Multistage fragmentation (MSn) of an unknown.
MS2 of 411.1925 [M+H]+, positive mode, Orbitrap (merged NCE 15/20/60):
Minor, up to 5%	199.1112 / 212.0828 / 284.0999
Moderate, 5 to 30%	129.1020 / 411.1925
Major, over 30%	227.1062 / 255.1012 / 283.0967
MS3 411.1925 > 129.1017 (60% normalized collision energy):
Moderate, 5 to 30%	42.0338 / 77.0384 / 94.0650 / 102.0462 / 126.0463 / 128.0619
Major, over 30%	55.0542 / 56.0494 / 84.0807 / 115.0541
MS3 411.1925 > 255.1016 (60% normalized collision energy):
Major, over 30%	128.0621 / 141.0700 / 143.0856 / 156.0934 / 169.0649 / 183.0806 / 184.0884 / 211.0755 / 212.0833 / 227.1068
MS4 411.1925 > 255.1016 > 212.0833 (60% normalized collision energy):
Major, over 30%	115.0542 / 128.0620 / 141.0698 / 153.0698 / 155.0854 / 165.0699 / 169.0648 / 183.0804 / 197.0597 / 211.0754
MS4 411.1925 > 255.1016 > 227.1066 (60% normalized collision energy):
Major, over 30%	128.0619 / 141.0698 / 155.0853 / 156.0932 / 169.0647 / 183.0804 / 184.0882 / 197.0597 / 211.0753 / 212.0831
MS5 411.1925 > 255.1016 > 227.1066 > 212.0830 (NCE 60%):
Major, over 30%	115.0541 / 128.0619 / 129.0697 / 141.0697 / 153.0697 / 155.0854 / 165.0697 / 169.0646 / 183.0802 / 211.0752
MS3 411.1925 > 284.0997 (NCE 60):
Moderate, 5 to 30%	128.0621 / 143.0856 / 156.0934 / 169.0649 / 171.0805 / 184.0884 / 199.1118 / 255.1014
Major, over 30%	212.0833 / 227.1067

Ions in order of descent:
C23H27N2O5+ -(C17H14O4)-> C6H13N2O+
C23H27N2O5+ -(C7H12N2O2)-> C16H15O3+ -(C2H3O)-> C14H12O2+
C23H27N2O5+ -(C7H12N2O2)-> C16H15O3+ -(CO)-> C15H15O2+ -(CH3)-> C14H12O2+
FORMULA: C23H26N2O5
SMILES: Cc1oc2c(C)c3oc(=O)c(CC(=O)N4CCC(C(N)=O)CC4)c(C)c3cc2c1C
NAME: 1-[(2,3,5,9-tetramethyl-7-oxo-7H-furo[3,2-g]chromen-6-yl)acetyl]piperidine-4-carboxamide
